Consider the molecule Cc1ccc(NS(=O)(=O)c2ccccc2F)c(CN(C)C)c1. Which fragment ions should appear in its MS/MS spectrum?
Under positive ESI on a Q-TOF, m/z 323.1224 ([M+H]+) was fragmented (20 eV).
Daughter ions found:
mz,intensity,formula
121.0891,40,C8H11N+
149.1077,54,C9H13N2+
164.1310,178,C10H16N2+
194.0967,128,
199.0792,68,
214.1032,999,
278.0651,61,C14H13FNO2S+
323.1229,710,C16H20FN2O2S+
